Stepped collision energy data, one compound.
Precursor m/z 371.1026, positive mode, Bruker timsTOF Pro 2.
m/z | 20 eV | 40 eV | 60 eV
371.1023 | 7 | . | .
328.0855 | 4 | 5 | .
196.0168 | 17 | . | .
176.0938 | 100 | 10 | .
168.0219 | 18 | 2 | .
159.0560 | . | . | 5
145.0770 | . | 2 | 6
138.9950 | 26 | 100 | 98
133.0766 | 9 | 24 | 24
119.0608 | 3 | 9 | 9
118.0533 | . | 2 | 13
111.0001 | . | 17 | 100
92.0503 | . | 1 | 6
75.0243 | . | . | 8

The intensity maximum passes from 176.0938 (C8H10N5+) at low energy to 111.0001 (C6H4Cl+) at high energy.
1. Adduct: [M+H]+
2. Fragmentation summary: 196.0168 C9H7ClNO2+; 176.0938 C8H10N5+; 168.0219 C8H7ClNO+; 138.9950 C7H4ClO+; 133.0766 C8H9N2+; 118.0533 C7H6N2+; 111.0001 C6H4Cl+
3. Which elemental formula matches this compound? C17H15ClN6O2
4. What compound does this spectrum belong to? 2-[(3-chlorophenyl)formamido]-N-[3-(1-methyl-1H-1,2,3,4-tetrazol-5-yl)phenyl]acetamide
5. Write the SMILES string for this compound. Cn1nnnc1-c1cccc(NC(=O)CNC(=O)c2cccc(Cl)c2)c1
